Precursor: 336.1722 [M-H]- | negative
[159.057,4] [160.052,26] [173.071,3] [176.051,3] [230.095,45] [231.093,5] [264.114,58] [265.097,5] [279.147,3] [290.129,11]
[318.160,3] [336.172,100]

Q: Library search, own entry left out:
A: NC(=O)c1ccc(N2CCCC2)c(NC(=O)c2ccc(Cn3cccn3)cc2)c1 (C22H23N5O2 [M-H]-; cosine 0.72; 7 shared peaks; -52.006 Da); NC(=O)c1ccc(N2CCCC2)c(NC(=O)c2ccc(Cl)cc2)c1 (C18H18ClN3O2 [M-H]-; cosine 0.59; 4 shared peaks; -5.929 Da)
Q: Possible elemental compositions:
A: C12H25ClFN7O (+0.5 ppm), C13H23N9S (-0.7 ppm), C20H23N3O2 (+1.3 ppm), C18H28NO3P (-3.6 ppm), C15H23F4N3O (+5.2 ppm); 30 CHNOPSFCl formulas within 10 ppm
Q: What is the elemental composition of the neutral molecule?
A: C20H23N3O2
Q: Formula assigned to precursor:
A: C20H22N3O2-
Q: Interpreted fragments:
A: 290.129 C18H16N3O-; 264.114 C16H14N3O-; 231.093 C16H11N2-; 230.095 C12H12N3O2-; 160.052 C8H6N3O-
Q: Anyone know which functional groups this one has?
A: amide, aniline nitrogen, benzene ring, pyrrolidine
Q: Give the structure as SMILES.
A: Cc1ccc(C)c(C(=O)Nc2cc(C(N)=O)ccc2N2CCCC2)c1
Q: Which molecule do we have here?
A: 3-(2,5-dimethylbenzamido)-4-(pyrrolidin-1-yl)benzamide
Q: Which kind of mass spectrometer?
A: Bruker timsTOF Pro 2
Q: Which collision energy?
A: 40 eV
Q: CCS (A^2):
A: 188.5
